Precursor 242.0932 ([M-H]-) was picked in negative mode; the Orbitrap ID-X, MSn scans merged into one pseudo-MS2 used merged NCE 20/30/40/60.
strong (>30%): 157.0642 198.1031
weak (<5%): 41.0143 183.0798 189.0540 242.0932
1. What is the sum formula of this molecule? C13H13N3O2
2. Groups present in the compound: carboxylic acid, benzene ring
3. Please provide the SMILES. O=C(O)C1CCc2nnc(-c3ccccc3)n2C1
